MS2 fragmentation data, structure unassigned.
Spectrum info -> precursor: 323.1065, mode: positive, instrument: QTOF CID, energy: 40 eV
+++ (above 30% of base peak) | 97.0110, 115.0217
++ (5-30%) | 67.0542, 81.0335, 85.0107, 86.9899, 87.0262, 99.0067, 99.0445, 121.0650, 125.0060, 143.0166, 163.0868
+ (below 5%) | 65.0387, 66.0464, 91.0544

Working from [M+H]+: M = 323.1065 - 1.0073 = 322.0992 Da.
Candidates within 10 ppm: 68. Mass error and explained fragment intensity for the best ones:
C15H18N2O4S +1.5 ppm, 98%
C12H19FN2O5S -2.0 ppm, 98%
C10H19ClN6O2S +4.2 ppm, 100%
C9H19N6O3PS +4.7 ppm, 100%
Tie-break: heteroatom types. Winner C15H18N2O4S (+1.5 ppm, RDBE 8); runner-up C10H19ClN6O2S needs more element kinds.
Observed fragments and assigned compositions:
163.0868 C9H11N2O+, loss of C6H8O3S
121.0650 C8H9O+, loss of C7H10N2O3S
115.0217 C5H7OS+, loss of C10H12N2O3
97.0110 C5H5S+, loss of C10H14N2O4
87.0262 C4H7S+, loss of C11H12N2O4
86.9899 C3H3OS+, loss of C12H16N2O3
85.0107 C4H5S+, loss of C11H14N2O4
67.0542 C5H7+, loss of C10H12N2O4S
66.0464 C5H6+, loss of C10H13N2O4S
The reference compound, c1(C)cc(OC)cc(-c2noc(CC3CCCS3(=O)=O)n2)c1, has the formula C15H18N2O4S.
